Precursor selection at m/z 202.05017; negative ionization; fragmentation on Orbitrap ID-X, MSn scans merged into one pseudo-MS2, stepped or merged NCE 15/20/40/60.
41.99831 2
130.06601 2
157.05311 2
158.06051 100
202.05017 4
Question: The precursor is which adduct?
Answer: [M-H]-
Question: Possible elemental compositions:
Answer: C6H10ClN5O (+0.3 ppm), C6H9F4NO2 (+2.5 ppm), C11H9NO3 (-3.9 ppm); 5 CHNOPSFCl formulas within 5 ppm
Question: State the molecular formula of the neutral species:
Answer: C11H9NO3
Question: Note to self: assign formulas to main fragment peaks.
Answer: 158.06051 C10H8NO-
Question: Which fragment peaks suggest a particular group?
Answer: 41.99831 = cyanate
Question: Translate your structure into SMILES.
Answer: Cc1c(C(=O)O)[nH]c(=O)c2ccccc12
